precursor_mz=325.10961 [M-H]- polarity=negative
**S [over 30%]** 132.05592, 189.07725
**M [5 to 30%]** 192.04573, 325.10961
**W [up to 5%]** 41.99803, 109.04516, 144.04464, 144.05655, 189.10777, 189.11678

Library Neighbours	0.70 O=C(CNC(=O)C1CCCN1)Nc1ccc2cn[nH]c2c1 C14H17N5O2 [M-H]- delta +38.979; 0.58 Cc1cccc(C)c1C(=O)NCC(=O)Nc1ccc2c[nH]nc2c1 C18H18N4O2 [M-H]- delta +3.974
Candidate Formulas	C12H15F5N4O (+0.9 ppm), C14H21F3O3S (+1.6 ppm), C20H22S2 (+1.8 ppm), C17H15FN4O2 (-3.1 ppm); 29 CHNOPSFCl formulas within 5 ppm
Formula	C17H15FN4O2
Fragments	189.07725 C9H9N4O-; 132.05592 C7H6N3-
Smiles	O=C(Cc1ccccc1F)NCC(=O)Nc1nc2ccccc2[nH]1
Name	N-{[(1H-1,3-BENZODIAZOL-2-YL)CARBAMOYL]METHYL}-2-(2-FLUOROPHENYL)ACETAMIDE
Instrument	Orbitrap ID-X
Collision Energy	stepped or merged NCE 20/30/60
